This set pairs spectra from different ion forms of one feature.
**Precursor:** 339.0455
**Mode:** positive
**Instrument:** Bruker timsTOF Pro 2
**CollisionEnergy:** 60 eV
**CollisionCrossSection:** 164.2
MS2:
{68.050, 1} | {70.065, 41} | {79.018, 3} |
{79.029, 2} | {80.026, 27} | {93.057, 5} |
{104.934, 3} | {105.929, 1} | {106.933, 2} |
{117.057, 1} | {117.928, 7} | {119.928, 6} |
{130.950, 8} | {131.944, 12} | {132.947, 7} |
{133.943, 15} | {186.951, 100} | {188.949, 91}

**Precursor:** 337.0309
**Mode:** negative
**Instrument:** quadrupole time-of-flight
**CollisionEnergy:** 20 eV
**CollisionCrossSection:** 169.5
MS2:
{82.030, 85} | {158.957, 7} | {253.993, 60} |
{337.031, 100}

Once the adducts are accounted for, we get 338.0382 from 339.0455 as [M+H]+; 338.0382 from 337.0309 as [M-H]-.
Assigned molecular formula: C13H15BrN4O2. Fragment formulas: from the [M-H]- precursor, 253.993 C9H9BrN3O-, 158.957 C4H4BrN2-, 82.030 C4H4NO-. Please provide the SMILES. Cc1cc(C2CCCN2C(=O)c2[nH]nc(C)c2Br)no1.
